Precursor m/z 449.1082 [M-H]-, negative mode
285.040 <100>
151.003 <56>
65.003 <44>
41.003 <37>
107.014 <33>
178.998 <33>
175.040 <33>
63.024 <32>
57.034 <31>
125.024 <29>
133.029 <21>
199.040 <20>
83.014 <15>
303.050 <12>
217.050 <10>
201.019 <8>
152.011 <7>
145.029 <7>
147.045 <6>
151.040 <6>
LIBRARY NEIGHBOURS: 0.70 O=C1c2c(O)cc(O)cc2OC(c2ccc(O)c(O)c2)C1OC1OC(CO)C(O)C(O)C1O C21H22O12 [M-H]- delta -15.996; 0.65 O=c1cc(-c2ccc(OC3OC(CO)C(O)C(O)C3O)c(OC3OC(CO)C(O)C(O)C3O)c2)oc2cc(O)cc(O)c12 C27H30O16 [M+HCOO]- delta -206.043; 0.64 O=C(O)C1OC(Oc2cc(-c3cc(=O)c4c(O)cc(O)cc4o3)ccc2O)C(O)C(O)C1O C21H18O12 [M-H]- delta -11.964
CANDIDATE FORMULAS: C21H22O11 (-1.6 ppm), C16H19N8O6P (-2.3 ppm), C15H18ClF3N8O3 (+2.7 ppm), C10H24ClF5N8S2 (-4.3 ppm); 168 CHNOPSFCl formulas within 5 ppm
FORMULA: C21H22O11
RDBE: 11
CLASS: Flavonoid glycosides
NP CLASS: Shikimates and Phenylpropanoids / Flavonoids / Dihydroflavonols
SMILES: CC1OC(OC2C(=O)c3c(O)cc(O)cc3OC2c2ccc(O)c(O)c2)C(O)C(O)C1O
REPORTED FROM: Smilax glabra, Vitis vinifera, Hypericum perforatum and 19 more
INSTRUMENT: Orbitrap ID-X, MSn scans merged into one pseudo-MS2
COLLISION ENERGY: NCE 20/30/40/60 merged
